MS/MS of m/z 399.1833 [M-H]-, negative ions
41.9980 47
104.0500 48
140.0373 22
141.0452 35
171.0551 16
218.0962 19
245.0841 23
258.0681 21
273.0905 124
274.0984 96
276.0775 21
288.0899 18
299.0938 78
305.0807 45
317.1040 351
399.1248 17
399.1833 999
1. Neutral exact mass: 400.1899
2. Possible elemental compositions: C17H29F4N2O2P (+0.7 ppm), C24H24N4O2 (+1.6 ppm), C20H29FO7 (+2.1 ppm), C17H34Cl2N2O4 (+2.5 ppm); 48 CHNOPSFCl formulas within 5 ppm
3. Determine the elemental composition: C24H24N4O2
4. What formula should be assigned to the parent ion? C24H23N4O2-
5. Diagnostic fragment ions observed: 41.9980 = cyanate
6. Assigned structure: Cc1ccc(-n2[nH]c3c(cnc4ccc(C(=O)NC5CCCCC5)cc43)c2=O)cc1
7. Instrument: Orbitrap ID-X
8. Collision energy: NCE 20/60/75 merged
